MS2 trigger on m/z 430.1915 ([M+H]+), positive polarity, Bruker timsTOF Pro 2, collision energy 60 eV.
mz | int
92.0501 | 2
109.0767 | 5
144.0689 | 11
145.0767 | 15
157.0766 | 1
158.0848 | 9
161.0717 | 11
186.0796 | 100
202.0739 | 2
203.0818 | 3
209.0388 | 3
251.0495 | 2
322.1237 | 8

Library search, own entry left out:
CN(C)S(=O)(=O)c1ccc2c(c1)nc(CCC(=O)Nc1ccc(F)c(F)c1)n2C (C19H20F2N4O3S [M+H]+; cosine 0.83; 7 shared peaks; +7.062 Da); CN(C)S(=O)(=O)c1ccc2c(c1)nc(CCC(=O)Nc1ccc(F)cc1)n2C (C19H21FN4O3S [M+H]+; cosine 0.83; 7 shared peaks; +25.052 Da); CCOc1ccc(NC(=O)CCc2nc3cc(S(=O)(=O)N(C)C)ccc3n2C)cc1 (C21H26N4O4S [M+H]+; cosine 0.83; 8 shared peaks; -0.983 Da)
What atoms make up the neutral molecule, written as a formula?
C21H27N5O3S
Can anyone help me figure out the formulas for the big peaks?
161.0717 C9H9N2O+, 145.0767 C9H9N2+, 144.0689 C9H8N2+
Identify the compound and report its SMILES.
CCN(CC)S(=O)(=O)c1ccc2c(c1)nc(CCC(=O)Nc1cc(C)ccn1)n2C
What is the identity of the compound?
3-[5-(diethylsulfamoyl)-1-methyl-1H-1,3-benzodiazol-2-yl]-N-(4-methylpyridin-2-yl)propanamide
